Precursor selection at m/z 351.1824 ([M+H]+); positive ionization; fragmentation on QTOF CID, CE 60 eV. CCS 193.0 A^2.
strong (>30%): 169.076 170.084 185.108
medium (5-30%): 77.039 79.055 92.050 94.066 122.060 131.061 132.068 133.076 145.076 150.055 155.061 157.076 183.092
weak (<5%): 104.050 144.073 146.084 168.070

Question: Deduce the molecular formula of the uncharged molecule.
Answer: C20H22N4O2
Question: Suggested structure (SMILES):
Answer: CCc1cc(C(=O)N2CCCC2c2nc3ccccc3n2C)cc(=O)[nH]1
